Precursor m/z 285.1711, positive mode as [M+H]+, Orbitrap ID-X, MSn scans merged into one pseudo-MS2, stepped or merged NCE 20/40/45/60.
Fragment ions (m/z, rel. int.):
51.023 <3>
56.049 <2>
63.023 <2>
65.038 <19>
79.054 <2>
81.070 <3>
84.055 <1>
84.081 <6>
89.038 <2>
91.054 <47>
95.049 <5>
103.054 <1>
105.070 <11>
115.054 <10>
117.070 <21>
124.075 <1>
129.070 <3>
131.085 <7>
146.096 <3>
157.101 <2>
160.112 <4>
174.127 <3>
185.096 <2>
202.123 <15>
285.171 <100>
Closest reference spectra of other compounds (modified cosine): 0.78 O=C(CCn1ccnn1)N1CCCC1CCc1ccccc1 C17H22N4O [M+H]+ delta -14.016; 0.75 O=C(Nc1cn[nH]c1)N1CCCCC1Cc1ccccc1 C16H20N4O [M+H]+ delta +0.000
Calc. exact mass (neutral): 284.1637
Empirical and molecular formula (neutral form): C16H20N4O
Best-matching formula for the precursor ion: C16H21N4O+
Q: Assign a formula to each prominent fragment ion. 202.123 C13H16NO+; 117.070 C9H9+; 91.054 C7H7+
Best-matching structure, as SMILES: Cn1nncc1C(=O)N1CCCC(C)(c2ccccc2)C1
Best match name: 3-methyl-1-(1-methyl-1H-1,2,3-triazole-5-carbonyl)-3-phenylpiperidine
